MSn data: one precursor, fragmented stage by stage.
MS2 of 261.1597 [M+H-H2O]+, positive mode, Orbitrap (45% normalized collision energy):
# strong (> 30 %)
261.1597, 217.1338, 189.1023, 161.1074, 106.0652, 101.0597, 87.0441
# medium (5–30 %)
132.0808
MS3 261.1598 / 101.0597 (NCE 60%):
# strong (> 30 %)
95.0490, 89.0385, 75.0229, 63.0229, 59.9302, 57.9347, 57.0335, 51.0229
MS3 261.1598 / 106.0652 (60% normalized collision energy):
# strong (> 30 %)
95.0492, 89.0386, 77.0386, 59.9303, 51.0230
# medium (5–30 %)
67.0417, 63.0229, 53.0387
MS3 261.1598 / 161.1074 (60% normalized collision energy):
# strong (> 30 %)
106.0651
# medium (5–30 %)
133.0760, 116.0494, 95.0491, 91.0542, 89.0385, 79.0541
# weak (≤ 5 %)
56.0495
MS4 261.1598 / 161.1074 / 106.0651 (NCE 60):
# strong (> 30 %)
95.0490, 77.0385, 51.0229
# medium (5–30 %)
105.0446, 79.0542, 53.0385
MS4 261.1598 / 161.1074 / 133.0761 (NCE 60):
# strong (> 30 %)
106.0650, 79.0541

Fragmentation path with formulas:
C15H21N2O2+, minus C10H12N2 gives C5H9O2+
C15H21N2O2+, minus C8H13NO2 gives C7H8N+
C15H21N2O2+, minus C5H8O2 gives C10H13N2+, minus C3H5N gives C7H8N+
C15H21N2O2+, minus C5H8O2 gives C10H13N2+, minus C2H4 gives C8H9N2+
- Determine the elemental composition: C15H22N2O3
- Suggested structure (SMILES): CCNCc1ccccc1NC(=O)C1OCCOC1C
